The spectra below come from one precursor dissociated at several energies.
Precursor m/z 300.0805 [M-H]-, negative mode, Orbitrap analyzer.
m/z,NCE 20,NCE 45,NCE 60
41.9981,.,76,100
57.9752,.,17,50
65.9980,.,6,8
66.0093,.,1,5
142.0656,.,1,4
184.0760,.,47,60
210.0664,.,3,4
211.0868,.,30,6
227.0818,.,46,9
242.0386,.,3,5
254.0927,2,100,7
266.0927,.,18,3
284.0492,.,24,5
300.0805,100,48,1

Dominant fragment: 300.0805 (C15H14N3O2S-) at low energy, 41.9981 (CNO-) at high energy.
Q: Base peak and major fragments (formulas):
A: 284.0492 C14H10N3O2S-; 254.0927 C14H12N3O2-; 211.0868 C13H11N2O-; 41.9981 CNO-
Q: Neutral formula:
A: C15H15N3O2S
Q: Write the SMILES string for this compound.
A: CSc1nc(=O)c2c([nH]1)NC(=O)CC2c1ccc(C)cc1
